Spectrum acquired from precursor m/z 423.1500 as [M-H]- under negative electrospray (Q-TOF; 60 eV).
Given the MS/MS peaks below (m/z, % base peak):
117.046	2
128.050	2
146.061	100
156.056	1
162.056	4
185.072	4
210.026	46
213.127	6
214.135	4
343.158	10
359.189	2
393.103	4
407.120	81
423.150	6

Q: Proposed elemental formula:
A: C22H24N4O3S
Q: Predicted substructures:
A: lactam; aniline nitrogen; sulfonamide; benzene ring; pyrazole
Q: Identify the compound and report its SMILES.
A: CC(C)(C)c1cc(NS(=O)(=O)c2ccc3c(c2)CCC(=O)N3)n(-c2ccccc2)n1
